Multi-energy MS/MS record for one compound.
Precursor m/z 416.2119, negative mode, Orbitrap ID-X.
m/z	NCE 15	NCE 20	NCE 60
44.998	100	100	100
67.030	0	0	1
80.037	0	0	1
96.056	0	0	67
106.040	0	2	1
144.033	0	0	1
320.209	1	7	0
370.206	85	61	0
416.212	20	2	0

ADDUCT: [M+HCOO]-
FRAGMENTS: 370.206 C17H26F2N5O2-; 96.056 C4H6N3-
FORMULA: C17H27F2N5O2
SMILES: C1(CNC(=O)NCc2nccn2C(F)F)(N2CCOCC2)CCCCC1
